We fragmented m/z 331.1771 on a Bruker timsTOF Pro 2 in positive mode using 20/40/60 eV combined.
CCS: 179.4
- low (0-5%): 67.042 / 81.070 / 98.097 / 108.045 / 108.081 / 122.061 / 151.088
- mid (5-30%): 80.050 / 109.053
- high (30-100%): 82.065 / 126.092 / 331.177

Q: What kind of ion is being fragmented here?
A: [M+H]+
Q: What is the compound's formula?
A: C17H22N4O3
Q: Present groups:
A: amide; secondary amine; benzene ring; pyrrolidine
Q: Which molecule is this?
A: N-{4-[(3-methyl-1,2,4-oxadiazol-5-yl)methoxy]phenyl}-3-(pyrrolidin-3-yl)propanamide
Q: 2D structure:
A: n1c(C)noc1COc1ccc(NC(=O)CCC2CCNC2)cc1
